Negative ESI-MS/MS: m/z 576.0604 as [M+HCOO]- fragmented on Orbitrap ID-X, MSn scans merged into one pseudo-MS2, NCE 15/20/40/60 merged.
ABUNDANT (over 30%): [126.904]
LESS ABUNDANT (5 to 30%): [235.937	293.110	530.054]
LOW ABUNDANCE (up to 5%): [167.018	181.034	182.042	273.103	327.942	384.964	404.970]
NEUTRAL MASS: 531.0631
FRAGMENTS: 530.054 C21H20F3IN3O2-, 235.937 C6H4FIN-, 126.904 I-
DIAGNOSTIC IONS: 126.904 = iodide
FORMULA: C21H21F3IN3O2
CLASS: Benzene and substituted derivatives / Benzoic acids and derivatives
SMILES: O=C(c1ccc(F)c(F)c1Nc1ccc(I)cc1F)N1CC(O)(C2CCCCN2)C1
NAME: Cobimetinib
